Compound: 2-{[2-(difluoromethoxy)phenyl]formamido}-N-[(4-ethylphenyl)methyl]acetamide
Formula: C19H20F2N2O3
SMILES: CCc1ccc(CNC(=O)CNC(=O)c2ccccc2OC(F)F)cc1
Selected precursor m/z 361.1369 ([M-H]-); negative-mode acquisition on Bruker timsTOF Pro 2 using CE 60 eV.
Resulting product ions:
| m/z | rel. int. | ion |
|---|---|---|
| 74.0249 | 7 |  |
| 82.0171 | 5 | C3H2N2O- |
| 92.0261 | 9 | C6H4O- |
| 93.0346 | 100 | C6H5O- |
| 102.0359 | 9 |  |
| 105.0708 | 9 | C8H9- |
| 118.0295 | 18 | C7H4NO- |
| 121.0292 | 13 | C7H5O2- |
| 136.0391 | 4 | C7H6NO2- |
| 148.0408 | 4 | C8H6NO2- |
| 150.0563 | 7 | C8H8NO2- |
| 174.0430 | 2 | C9H6N2O2- |
| 191.1197 | 18 |  |
| 221.0842 | 3 |  |
| 254.1177 | 6 |  |
CCS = 187.1
